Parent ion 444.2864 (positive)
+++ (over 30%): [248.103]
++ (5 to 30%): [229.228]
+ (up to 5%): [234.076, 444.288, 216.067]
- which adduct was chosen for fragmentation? [M+H]+
- what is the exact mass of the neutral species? 443.2784
- Which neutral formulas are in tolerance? C25H37N3O4 (+1.6 ppm), C24H42ClNO4 (-2.5 ppm), C21H41F3NO3P (+3.4 ppm); 33 CHNOPSFCl formulas within 5 ppm
- MolecularFormula: C25H37N3O4
- Peak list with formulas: 248.103 C12H14N3O3+; 229.228 C13H29N2O+
- Chemical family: Quinolines and derivatives / Quinoline carboxamides
- Structural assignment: CCCCCCCCCCCCC(=O)NNC(=O)c1c(O)c2ccccc2n(CC)c1=O
- Instrument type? Orbitrap ID-X
- Which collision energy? NCE 20
